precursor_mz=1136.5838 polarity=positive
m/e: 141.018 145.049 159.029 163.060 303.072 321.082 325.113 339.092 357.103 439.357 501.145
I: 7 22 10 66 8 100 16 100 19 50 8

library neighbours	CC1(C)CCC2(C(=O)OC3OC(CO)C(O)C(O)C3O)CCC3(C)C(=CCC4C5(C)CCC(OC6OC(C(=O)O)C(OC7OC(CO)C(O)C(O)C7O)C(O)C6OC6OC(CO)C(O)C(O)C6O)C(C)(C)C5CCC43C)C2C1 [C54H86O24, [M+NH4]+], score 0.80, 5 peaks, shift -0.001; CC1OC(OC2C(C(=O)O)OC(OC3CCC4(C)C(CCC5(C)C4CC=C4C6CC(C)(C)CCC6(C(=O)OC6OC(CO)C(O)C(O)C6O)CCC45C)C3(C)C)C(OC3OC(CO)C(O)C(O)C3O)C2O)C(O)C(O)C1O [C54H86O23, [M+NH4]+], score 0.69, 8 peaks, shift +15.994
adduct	[M+NH4]+
formula	C54H86O24
class	Prenol lipids / Terpene glycosides
smiles	OC1C(CO)OC(OC2C(C(=O)O)OC(OC3CCC4(C)C(CCC5(C)C4CC=C4C6CC(C)(C)CCC6(C(=O)OC6OC(CO)C(O)C(O)C6O)CCC45C)C3(C)C)C(O)C2OC2OC(CO)C(O)C(O)C2O)C(O)C1O
instrument	Orbitrap ID-X
collision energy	NCE 15%
